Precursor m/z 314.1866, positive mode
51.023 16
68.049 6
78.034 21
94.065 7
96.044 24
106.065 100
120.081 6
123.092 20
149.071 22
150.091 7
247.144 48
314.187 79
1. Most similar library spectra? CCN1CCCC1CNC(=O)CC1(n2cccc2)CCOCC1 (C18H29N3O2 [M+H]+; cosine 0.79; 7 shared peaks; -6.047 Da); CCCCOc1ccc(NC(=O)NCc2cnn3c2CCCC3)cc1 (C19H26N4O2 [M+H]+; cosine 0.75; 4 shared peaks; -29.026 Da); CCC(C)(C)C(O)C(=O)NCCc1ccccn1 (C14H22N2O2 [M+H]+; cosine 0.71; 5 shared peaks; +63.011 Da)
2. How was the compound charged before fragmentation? [M+H]+
3. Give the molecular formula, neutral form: C18H23N3O2
4. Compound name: EiM08-39196
5. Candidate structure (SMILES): O=C(CC1(n2cccc2)CCOCC1)NCCc1ccccn1
6. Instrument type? Orbitrap ID-X, MSn scans merged into one pseudo-MS2
7. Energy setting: NCE 20/30/40/60 merged
